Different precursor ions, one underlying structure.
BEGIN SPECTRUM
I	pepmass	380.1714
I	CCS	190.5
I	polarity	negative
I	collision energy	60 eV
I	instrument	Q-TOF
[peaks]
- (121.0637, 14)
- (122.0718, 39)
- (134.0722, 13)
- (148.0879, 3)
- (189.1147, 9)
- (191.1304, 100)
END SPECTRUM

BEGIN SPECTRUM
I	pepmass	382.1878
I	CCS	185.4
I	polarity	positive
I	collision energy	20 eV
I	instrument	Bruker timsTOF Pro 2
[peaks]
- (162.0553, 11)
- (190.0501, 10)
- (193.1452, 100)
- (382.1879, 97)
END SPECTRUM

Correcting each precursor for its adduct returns 381.1787 from 380.1714 as [M-H]-; 381.1805 from 382.1878 as [M+H]+.
Give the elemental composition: C20H23N5O3
Label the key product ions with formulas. from the [M+H]+ precursor, 193.1452 C10H17N4+; 190.0501 C10H8NO3+; 162.0553 C9H8NO2+
Structure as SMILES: O=C(CN1C(=O)COc2ccccc21)N1CCCC(c2n[nH]c(C3CC3)n2)C1
What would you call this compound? 4-{2-[3-(5-cyclopropyl-1H-1,2,4-triazol-3-yl)piperidin-1-yl]-2-oxoethyl}-3,4-dihydro-2H-1,4-benzoxazin-3-one
